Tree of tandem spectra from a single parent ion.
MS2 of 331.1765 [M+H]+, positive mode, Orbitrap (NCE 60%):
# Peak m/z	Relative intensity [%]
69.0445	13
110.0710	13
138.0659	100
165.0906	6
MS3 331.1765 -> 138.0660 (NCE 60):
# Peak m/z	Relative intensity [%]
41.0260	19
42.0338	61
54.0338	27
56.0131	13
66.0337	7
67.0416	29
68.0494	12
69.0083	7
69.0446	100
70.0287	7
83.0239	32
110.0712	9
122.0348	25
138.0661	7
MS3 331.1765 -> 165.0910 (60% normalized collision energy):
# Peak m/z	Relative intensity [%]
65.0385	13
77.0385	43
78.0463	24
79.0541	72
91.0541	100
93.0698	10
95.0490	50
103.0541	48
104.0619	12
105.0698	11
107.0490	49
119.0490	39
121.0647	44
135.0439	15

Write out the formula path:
C17H23N4O3+ -(C11H15NO2)-> C6H8N3O+
C17H23N4O3+ -(C7H10N4O)-> C10H13O2+
Formula	C17H22N4O3
Smiles	COc1cc2c(cc1OC)CN(C(=O)Nc1cc(C)nn1C)CC2
Name	N-(1,3-dimethyl-1H-pyrazol-5-yl)-6,7-dimethoxy-1,2,3,4-tetrahydroisoquinoline-2-carboxamide
